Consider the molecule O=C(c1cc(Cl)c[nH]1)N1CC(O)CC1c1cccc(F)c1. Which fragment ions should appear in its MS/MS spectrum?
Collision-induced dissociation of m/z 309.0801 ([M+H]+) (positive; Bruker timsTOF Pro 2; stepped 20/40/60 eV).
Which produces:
above 30% of base peak:
127.9903 [C5H3ClNO+]; 309.0806 [C15H15ClFN2O2+]; 164.0879 [C10H11FN+]; 147.0612 [C10H8F+]
5-30%:
99.9953 [C4H3ClN+]; 127.0547 [C10H7+]; 146.0532 [C10H7F+]; 182.0983 [C10H13FNO+]
Ion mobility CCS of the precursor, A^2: 168.7
